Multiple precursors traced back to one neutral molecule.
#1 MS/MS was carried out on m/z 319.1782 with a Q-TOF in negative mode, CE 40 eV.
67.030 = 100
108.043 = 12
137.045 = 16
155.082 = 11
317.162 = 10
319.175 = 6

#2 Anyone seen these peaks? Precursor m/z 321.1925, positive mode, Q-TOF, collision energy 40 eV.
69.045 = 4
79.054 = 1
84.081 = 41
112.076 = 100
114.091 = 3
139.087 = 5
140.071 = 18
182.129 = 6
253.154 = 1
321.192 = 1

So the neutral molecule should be 320.1855 from 319.1782 as [M-H]-; 320.1852 from 321.1925 as [M+H]+.
Formula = C16H24N4O3
Fragments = from the [M-H]- precursor, 155.082 C7H11N2O2-, 108.043 C6H6NO-, 67.030 C3H3N2-
Smiles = O=C(CN1CCCCC1=O)NC1CC(Cn2ccnc2)CC1O
